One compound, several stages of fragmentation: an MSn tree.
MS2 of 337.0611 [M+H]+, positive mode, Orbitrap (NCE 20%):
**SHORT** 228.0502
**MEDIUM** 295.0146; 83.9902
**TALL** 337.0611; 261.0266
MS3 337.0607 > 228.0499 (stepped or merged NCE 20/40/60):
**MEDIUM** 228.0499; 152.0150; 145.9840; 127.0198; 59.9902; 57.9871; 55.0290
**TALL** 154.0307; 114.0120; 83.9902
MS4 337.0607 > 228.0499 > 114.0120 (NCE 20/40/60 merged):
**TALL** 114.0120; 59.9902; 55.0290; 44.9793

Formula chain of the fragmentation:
C14H17N4S3+ -(C6H5S)-> C8H12N4S2+
1. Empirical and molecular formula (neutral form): C14H16N4S3
2. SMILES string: c1cccc(SCc2nn3c(CSC(C)C)nnc3s2)c1
